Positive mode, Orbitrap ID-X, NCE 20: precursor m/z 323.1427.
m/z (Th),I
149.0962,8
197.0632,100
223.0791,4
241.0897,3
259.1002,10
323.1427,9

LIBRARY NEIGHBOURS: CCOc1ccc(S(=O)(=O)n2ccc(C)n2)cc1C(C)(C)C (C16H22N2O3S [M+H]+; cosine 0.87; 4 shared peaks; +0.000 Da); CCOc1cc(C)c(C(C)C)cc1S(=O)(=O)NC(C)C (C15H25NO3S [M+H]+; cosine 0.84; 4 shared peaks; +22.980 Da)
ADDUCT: [M+H]+
NEUTRAL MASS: 322.1351
FORMULA: C16H22N2O3S
FRAGMENTS: 223.0791 C12H15O2S+, 197.0632 C10H13O2S+, 149.0962 C10H13O+
SMILES: Cc1ccn(S(=O)(=O)c2cc(C(C)(C)C)ccc2OCC)n1
